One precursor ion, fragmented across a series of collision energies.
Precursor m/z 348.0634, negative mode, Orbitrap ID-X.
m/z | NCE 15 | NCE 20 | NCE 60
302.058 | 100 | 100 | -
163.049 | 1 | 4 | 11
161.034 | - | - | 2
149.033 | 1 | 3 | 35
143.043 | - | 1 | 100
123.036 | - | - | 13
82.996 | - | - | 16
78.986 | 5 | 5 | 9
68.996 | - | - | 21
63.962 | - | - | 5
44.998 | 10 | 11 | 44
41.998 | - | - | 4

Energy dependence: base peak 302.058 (C12H11F3N3OS-) at low CE -> 143.043 (C6H5F2N2-) at high CE.
Precursor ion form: [M+HCOO]-. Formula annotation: C12H12F3N3OS. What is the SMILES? Cc1cc(C(F)(F)F)nn1CC(=O)NCc1cccs1.
